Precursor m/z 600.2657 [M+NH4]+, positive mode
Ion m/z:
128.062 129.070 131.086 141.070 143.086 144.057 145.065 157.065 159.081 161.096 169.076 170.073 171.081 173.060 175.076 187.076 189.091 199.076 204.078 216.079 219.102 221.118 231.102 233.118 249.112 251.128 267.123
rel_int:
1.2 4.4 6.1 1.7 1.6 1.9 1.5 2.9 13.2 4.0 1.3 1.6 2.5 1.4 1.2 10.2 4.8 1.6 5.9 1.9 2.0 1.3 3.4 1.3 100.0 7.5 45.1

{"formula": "C28H38O13", "class": "Lignan glycosides", "smiles": "COc1cc(C2c3c(cc(OC)c(O)c3OC)CC(COC3OC(CO)C(O)C(O)C3O)C2CO)cc(OC)c1O", "instrument": "Orbitrap ID-X", "collision_energy": "merged NCE 15/20/60"}
